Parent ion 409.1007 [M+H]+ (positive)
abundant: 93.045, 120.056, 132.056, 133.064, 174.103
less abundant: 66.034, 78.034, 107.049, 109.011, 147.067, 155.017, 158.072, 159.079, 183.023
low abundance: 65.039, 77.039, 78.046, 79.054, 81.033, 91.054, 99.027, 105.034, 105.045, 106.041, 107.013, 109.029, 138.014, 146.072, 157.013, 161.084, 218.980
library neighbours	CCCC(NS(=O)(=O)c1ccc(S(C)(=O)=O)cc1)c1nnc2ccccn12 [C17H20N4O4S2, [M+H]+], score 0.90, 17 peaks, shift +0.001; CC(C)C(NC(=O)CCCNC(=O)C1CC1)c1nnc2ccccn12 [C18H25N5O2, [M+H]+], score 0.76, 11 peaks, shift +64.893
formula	C17H20N4O4S2
smiles	CCCC(NS(=O)(=O)c1cccc(S(C)(=O)=O)c1)c1nnc2ccccn12
instrument	Bruker timsTOF Pro 2
collision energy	60 eV
ccs	184.2
